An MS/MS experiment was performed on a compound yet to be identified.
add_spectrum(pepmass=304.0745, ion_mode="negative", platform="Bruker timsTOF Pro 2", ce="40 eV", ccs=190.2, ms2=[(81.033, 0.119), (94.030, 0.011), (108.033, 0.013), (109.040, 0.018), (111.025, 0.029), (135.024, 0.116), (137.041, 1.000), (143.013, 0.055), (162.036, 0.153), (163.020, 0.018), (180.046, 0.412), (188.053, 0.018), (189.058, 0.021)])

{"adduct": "[M-H]-", "formula": "C14H12FN3O4", "smiles": "O=C(O)Cn1ccc(NC(=O)C2Cc3cc(F)ccc3O2)n1"}
